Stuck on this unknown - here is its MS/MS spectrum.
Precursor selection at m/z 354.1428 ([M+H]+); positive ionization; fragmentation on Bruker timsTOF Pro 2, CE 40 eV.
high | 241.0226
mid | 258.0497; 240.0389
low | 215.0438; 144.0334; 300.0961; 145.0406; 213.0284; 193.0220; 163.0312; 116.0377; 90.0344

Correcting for [M+H]+, the parent compound comes out at 354.1428 - 1.0073 = 353.1355 Da.
Accurate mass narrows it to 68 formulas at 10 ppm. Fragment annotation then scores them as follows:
C17H18F3N3O2 +1.2 ppm, 100%
C12H16FN9O3 -1.4 ppm, 100%
C14H19F4N3O3 -2.1 ppm, 100%
C13H20N7O3P -2.8 ppm, 100%
C15H23N5OS2 +3.2 ppm, 100%
Fragment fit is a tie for C17H18F3N3O2 and C12H16FN9O3. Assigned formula C17H18F3N3O2 (+1.2 ppm, RDBE 9).
Annotated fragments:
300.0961 C13H13F3N3O2+, loss of C4H6
258.0497 C10H7F3N3O2+, loss of C7H12
241.0226 C10H4F3N2O2+, loss of C7H15N
240.0389 C10H5F3N3O+, loss of C7H14O
215.0438 C9H6F3N2O+, loss of C8H13NO
It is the C17H18F3N3O2 compound drawn as o1nc(-c2ccc(C(=O)N(C(C)C)C3CCC3)cc2)nc1C(F)(F)F.
